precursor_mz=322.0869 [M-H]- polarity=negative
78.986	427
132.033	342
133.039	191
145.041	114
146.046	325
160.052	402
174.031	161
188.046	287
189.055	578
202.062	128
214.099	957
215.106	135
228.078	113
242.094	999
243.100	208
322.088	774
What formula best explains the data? C14H17N3O4S
Canonical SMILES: CS(=O)(=O)CC1CCN(C(=O)c2c[nH]nc2-c2ccoc2)C1
Which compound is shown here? 3-(furan-3-yl)-4-[3-(methanesulfonylmethyl)pyrrolidine-1-carbonyl]-1H-pyrazole
MS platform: Bruker timsTOF Pro 2
Energy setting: 40 eV
Collision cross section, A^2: 168.1
